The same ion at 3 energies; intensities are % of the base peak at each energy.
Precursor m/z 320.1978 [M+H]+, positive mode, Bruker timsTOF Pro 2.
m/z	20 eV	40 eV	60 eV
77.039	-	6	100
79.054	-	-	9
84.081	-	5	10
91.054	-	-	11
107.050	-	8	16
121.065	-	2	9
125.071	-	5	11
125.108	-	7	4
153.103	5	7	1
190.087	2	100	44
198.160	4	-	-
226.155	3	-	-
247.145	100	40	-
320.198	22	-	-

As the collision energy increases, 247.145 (C14H19N2O2+) gives way to 77.039 (C6H5+) as the dominant ion.
fragments	247.145 C14H19N2O2+; 190.087 C11H12NO2+; 125.071 C6H9N2O+; 107.050 C7H7O+; 77.039 C6H5+
formula	C17H25N3O3
smiles	CC(C(=O)N(C)C)N1CCCN(C(=O)Oc2ccccc2)CC1
